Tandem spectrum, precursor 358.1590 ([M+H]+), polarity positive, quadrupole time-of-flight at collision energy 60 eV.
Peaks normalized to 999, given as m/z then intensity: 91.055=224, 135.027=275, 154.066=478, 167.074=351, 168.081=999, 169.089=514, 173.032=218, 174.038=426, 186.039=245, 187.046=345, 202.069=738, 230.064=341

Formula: C19H23N3O2S
Smiles: C1(=O)CN(C(=O)c2c(-n3cccc3)sc3c2CCCC3)CCCN1C
